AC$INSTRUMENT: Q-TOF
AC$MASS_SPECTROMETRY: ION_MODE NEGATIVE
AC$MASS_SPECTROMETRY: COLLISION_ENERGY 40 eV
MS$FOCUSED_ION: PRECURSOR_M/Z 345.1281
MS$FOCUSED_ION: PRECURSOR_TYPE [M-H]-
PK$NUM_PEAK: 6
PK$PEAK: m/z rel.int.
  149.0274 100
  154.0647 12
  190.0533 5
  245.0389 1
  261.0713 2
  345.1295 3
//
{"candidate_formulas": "C18H22N2O3S (+0.8 ppm), C13H22F4N2O2S (+4.5 ppm), C18H19FN2O4 (+7.2 ppm); 76 CHNOPSFCl formulas within 10 ppm", "formula": "C18H22N2O3S", "fragments": "190.0533 C7H12NO3S-; 154.0647 C11H8N-; 149.0274 C5H9O3S-", "rdbe": "9", "smiles": "COCC1(S(=O)(=O)NC(C)c2ccc(-c3cccnc3)cc2)CC1"}
